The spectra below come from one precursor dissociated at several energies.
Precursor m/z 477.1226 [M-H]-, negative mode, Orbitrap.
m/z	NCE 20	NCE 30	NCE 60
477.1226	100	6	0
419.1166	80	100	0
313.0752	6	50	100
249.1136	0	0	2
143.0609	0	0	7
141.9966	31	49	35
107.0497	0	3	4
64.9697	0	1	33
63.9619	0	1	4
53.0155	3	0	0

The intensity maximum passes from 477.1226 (C24H21N4O5S-) at low energy to 313.0752 (C15H13N4O2S-) at high energy.
{"fragments": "419.1166 C22H19N4O3S-; 313.0752 C15H13N4O2S-; 141.9966 C5H4NO2S-; 64.9697 HO2S-", "formula": "C24H22N4O5S", "class": "Organoheterocyclic compounds > Azoles > Pyrazoles", "name": "Taprenepag", "smiles": "O=C(O)COc1cccc(CN(Cc2ccc(-n3cccn3)cc2)S(=O)(=O)c2cccnc2)c1"}
